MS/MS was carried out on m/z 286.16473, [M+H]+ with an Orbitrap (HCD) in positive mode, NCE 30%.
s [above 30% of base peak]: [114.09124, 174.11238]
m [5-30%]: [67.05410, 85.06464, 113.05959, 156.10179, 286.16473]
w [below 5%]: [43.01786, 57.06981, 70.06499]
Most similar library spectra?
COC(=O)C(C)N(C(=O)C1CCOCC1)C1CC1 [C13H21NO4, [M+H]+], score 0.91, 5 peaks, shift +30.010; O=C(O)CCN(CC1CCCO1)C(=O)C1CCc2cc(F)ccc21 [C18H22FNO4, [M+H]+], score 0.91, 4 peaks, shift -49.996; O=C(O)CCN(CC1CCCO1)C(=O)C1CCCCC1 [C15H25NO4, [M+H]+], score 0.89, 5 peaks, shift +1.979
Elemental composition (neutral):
C14H23NO5
For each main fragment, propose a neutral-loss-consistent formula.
174.11238 C8H16NO3+; 114.09124 C6H12NO+; 113.05959 C6H9O2+; 85.06464 C5H9O+; 67.05410 C5H7+
Peaks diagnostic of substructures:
57.06981 = butyl cation
Annotation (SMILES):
O=C(O)CCN(CC1CCCO1)C(=O)C1CCCOC1
